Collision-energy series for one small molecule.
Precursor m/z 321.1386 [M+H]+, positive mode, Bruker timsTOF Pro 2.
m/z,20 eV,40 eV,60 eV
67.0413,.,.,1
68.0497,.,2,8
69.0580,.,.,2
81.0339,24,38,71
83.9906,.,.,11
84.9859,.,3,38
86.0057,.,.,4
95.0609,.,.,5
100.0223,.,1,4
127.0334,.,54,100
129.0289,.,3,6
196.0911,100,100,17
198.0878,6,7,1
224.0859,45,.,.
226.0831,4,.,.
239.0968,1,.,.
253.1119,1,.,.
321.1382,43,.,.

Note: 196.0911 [C9H14N3S+] is the top peak at low CE, replaced by 127.0334 [C5H7N2S+] once the energy is high.
{"fragments": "224.0859 C10H14N3OS+, 196.0911 C9H14N3S+, 127.0334 C5H7N2S+, 84.9859 C2HN2S+, 83.9906 C3H2NS+, 81.0339 C5H5O+", "formula": "C15H20N4O2S", "smiles": "C(CC)c1nnc(N2CCCC2C(=O)NCc2ccco2)s1", "name": "N-[(furan-2-yl)methyl]-1-(5-propyl-1,3,4-thiadiazol-2-yl)pyrrolidine-2-carboxamide"}
